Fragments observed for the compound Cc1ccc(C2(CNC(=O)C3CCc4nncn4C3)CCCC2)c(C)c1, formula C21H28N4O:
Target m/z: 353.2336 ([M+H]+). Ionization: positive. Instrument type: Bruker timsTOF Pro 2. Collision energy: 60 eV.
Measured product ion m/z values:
- HIGH, > 30 %: 119.0864 [C9H11+] 122.0720 [C6H8N3+]
- MID, 5–30 %: 79.0550 [C6H7+] 81.0706 [C6H9+] 91.0552 [C7H7+] 96.0563 [C4H6N3+] 105.0707 [C8H9+] 117.0708 [C9H9+]
- LOW, ≤ 5 %: 77.0396 [C6H5+] 103.0551 [C8H7+] 104.0624 [C8H8+] 110.0720 [C5H8N3+] 115.0548 [C9H7+] 120.0563 [C6H6N3+] 133.0660 [C9H9O+] 138.0667 [C6H8N3O+] 145.1018 [C11H13+] 150.0672 [C7H8N3O+] 167.0929 [C7H11N4O+]
Collision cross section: 184.0
